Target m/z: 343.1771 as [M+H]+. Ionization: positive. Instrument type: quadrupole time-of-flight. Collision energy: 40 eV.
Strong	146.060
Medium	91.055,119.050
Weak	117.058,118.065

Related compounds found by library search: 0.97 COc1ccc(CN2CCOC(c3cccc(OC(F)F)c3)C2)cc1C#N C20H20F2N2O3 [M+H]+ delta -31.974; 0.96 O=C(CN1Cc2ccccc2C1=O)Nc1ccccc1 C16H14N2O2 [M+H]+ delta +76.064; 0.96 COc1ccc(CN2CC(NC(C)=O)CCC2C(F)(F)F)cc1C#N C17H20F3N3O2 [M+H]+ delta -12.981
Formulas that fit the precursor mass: C11H28ClN6O2P (-0.5 ppm), C18H22N4O3 (+1.8 ppm), C15H29ClF2N2S (-2.9 ppm), C13H31ClN4S2 (+5.7 ppm), C11H19FN10O2 (+6.4 ppm); 48 CHNOPSFCl formulas within 10 ppm
Chemical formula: C18H22N4O3
What's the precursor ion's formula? C18H23N4O3+
What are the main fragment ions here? 146.060 C9H8NO+; 119.050 C8H7O+; 91.055 C7H7+
Library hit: 5-({[(3S,4S)-4-[(1-ethyl-1H-pyrazol-4-yl)oxy]oxolan-3-yl]amino}methyl)-2-methoxybenzonitrile
Annotated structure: CCn1cc(OC2COCC2NCc2ccc(OC)c(C#N)c2)cn1
